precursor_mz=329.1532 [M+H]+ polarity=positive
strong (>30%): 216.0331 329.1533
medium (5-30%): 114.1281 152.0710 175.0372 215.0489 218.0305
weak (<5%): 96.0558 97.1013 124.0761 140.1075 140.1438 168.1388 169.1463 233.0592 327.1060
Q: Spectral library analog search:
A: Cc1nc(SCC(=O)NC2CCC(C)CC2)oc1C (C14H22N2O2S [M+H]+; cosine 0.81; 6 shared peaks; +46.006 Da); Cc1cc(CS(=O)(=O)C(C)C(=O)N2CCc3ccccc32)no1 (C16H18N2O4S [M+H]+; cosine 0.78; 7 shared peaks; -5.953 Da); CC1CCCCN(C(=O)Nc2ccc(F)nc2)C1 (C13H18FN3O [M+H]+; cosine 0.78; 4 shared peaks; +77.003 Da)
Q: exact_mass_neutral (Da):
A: 328.1457
Q: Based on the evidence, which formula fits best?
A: C15H24N2O4S
Q: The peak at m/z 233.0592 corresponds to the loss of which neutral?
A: C7H12
Q: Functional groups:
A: amide, sulfone
Q: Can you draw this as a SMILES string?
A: Cc1cc(CS(=O)(=O)C(C)C(=O)NCC2CCCCC2)no1
Q: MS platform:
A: Bruker timsTOF Pro 2
Q: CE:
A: 20 eV
Q: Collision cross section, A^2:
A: 178.2
